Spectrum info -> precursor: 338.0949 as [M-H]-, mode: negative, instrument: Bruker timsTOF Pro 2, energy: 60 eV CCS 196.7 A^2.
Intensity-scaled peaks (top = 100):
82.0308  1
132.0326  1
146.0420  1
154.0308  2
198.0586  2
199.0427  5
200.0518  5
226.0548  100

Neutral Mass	339.1019
Precursor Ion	C18H13FN3O3-
Fragments	226.0548 C13H7FN2O-
Formula	C18H14FN3O3
Rdbe	13
Groups	amide; lactam; benzene ring; aryl fluoride
Smiles	o1c(-c2ccc(F)cc2)nc2ccc(NC(=O)C3CCC(=O)N3)cc12
Name	N-[2-(4-fluorophenyl)-1,3-benzoxazol-6-yl]-5-oxopyrrolidine-2-carboxamide
